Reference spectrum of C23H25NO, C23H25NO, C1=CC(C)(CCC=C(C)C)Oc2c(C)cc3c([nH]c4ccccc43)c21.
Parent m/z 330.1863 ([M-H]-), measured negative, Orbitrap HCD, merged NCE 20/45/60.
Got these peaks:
208.0758 (15) <C14H10NO->
209.0837 (11) <C14H11NO->
220.0758 (16) <C15H10NO->
221.0831 (11) <C15H11NO->
246.0901 (7) <C17H12NO->
330.1842 (100) <C23H24NO->
